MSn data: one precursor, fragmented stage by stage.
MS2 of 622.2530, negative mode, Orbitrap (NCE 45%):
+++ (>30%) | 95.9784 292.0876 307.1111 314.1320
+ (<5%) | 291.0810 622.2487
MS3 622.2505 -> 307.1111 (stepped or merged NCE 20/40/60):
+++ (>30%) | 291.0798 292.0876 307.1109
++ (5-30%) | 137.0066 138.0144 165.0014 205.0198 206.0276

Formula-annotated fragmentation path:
C32H40N5O4S2- -(C17H21N3OS)-> C15H19N2O3S-
{"adduct": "[M-H]-", "formula": "C32H41N5O4S2", "smiles": "COc1cc(C)c(Sc2cnc(NC(=O)c3ccc(CNC(C)C(C)(C)C)cc3)s2)cc1C(=O)N1CCN(C(C)=O)CC1"}
